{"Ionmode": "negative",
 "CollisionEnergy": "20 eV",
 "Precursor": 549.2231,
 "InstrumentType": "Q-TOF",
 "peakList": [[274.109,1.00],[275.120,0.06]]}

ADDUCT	[2M-H]-
FORMULA	C15H17NO4
